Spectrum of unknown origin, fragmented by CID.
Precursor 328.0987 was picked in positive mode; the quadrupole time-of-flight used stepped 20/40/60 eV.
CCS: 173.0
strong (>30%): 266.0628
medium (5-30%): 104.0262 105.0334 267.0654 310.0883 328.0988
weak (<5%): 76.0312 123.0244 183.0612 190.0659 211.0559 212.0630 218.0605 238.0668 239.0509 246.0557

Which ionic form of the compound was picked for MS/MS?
[M+H]+
Provide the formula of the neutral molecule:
C18H14FNO4
Enter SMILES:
O=C(OCCO)c1ccccc1-c1ncc(-c2ccccc2F)o1
